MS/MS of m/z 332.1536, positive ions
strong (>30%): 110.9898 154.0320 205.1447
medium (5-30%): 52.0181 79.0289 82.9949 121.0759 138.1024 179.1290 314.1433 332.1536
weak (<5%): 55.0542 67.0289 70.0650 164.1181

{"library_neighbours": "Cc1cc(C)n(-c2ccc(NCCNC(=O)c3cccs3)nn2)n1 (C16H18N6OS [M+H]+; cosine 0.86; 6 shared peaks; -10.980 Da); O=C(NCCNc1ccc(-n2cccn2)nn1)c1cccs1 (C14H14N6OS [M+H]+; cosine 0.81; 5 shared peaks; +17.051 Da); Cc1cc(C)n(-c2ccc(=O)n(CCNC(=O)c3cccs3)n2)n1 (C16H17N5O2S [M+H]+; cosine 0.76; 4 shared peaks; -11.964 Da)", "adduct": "[M+H]+", "candidate_formulas": "C14H23FN3O3P (+0.7 ppm), C16H21N5OS (-1.1 ppm), C13H27F2NO2S2 (+3.6 ppm); 21 CHNOPSFCl formulas within 5 ppm", "formula": "C16H21N5OS", "neutral_losses": "H2O (water) to 314.1433", "groups": "amide, pyrrolidine, thiophene, pyrimidine", "smiles": "Cc1nc(NCCNC(=O)c2cccs2)cc(N2CCCC2)n1", "instrument": "Orbitrap ID-X, MSn scans merged into one pseudo-MS2", "collision_energy": "merged NCE 20/40/45/60"}
